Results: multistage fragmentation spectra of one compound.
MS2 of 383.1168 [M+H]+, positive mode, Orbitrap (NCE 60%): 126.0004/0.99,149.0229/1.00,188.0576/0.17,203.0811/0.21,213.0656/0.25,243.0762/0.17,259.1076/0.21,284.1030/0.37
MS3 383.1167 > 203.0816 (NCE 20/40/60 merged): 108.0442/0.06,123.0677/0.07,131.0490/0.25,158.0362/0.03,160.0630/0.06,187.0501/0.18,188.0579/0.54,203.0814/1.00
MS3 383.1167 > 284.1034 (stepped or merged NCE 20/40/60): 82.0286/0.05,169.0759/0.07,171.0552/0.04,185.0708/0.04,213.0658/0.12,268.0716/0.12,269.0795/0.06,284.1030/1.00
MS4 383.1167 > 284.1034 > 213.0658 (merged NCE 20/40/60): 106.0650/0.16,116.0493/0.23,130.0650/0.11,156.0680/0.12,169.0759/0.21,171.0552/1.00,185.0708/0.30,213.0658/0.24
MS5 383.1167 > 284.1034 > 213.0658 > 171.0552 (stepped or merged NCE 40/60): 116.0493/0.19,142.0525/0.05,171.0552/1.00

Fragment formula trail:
C19H19N4O3S+ -(C8H8N2OS)-> C11H11N2O2+
C19H19N4O3S+ -(C4H5NS)-> C15H14N3O3+ -(C3H5NO)-> C12H9N2O2+ -(C2H2O)-> C10H7N2O+
What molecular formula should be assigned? C19H18N4O3S. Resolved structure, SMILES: O(C)c1ccccc1-c1ccc(=O)n(C2CN(C(=O)c3scnc3C)C2)n1.
